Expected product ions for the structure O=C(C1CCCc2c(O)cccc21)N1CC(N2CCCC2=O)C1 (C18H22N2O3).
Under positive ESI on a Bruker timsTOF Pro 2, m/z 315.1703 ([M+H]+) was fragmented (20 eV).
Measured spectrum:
major: [315.171 [C18H23N2O3+] 142.087]
moderate: [124.076 [C7H10NO+] 147.081 [C10H11O+] 141.103 [C7H13N2O+]]
minor: [98.061 [C5H8NO+]]
Ion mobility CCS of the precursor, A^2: 174.9
